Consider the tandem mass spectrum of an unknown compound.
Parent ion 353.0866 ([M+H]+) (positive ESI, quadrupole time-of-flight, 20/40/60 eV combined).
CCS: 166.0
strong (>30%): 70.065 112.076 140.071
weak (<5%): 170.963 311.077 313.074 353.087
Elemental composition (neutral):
C16H21BrN2O2
Elucidated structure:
c1(Br)ccc(CC(C)NC(=O)C2CCCN2C(C)=O)cc1
